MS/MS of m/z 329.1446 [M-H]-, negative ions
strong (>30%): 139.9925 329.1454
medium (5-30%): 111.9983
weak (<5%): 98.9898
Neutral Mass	330.1514
Formula	C17H22N4OS
Fragments	139.9925 C4H2N3OS-; 111.9983 C3H2N3S-; 98.9898 C4H3OS-
Groups	amide; thioether; benzene ring; piperidine
Smiles	Cc1ccc(CC2CCCN(C(=O)CSc3nnc[nH]3)C2)cc1
Instrument	Bruker timsTOF Pro 2
Collision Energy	20 eV
Ccs	180.2
